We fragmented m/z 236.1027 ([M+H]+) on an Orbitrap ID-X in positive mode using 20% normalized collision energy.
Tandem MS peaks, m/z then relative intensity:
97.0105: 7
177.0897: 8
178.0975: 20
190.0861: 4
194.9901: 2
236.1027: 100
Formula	C11H13N3O3
Smiles	O(CC(=O)O)c1nn(C)c2nc(C)cc(C)c12
Name	2-({1,4,6-trimethyl-1H-pyrazolo[3,4-b]pyridin-3-yl}oxy)acetic acid
